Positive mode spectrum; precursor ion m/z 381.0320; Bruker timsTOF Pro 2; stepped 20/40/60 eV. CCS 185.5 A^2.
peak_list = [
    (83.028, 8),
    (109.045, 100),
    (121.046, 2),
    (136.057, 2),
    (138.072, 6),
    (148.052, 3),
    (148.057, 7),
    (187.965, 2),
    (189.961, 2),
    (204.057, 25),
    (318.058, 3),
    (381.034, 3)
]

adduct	[M+H]+
candidate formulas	C16H11Cl2FN4O2 (+1.1 ppm), C15H13N2O6PS (+4.0 ppm), C22H6ClFN4 (-4.7 ppm), C17H14ClO6P (+8.1 ppm); 207 CHNOPSFCl formulas within 10 ppm
formula	C16H11Cl2FN4O2
fragments	109.045 C7H6F+
diagnostic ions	109.045 = fluorobenzyl
smiles	O=C(Nc1cc(Cl)c(O)c(Cl)c1)c1cn(Cc2cccc(F)c2)nn1
